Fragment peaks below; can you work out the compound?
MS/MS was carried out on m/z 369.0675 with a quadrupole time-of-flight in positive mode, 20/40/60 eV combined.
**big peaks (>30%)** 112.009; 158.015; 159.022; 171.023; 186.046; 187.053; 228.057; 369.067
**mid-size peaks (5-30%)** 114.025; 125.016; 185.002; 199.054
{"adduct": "[M+H]+", "neutral_mass": "368.0598", "fragments": "187.053 C7H11N2O2S+, 159.022 C5H7N2O2S+, 112.009 C4H4N2S+", "formula": "C16H17ClN2O4S", "smiles": "CCOC(=O)c1sc(NC(=O)COc2ccc(Cl)cc2C)nc1C", "name": "ethyl 2-[2-(4-chloro-2-methylphenoxy)acetamido]-4-methyl-1,3-thiazole-5-carboxylate"}
